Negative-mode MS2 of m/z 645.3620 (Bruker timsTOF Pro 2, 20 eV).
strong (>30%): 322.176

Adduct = [2M-H]-
Formula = C16H25N3O4
Rdbe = 6
